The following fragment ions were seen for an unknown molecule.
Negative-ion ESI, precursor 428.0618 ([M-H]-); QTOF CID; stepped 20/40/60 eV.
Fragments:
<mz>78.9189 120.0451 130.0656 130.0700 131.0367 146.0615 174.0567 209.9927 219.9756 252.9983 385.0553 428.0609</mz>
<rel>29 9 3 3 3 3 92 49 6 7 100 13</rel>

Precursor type [M-H]-; M(neutral) = 428.0618 + 1.0073 = 429.0691 Da.
Elemental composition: C20H20BrN3O3, +0.6 ppm, RDBE 12.
With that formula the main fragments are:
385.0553 C19H18BrN2O2-, loss of isocyanic acid (CHNO)
209.9927 C9H9BrN-, loss of C11H10N2O3
174.0567 C10H8NO2-, loss of C10H11BrN2O
120.0451 C7H6NO-, loss of C13H13BrN2O2
78.9189 Br-, loss of C20H19N3O3; bromide
Substructures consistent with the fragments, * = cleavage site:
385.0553 *CCN(C(=O)C(C)NC(=O)c1ccccc1)C(*)c1ccc(Br)cc1
174.0567 *C(=O)C(C)NC(=O)c1ccccc1
120.0451 *NC(=O)c1ccccc1
Identified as CC(NC(=O)c1ccccc1)C(=O)N1CCNC(=O)C1c1ccc(Br)cc1 (molecular formula C20H20BrN3O3).
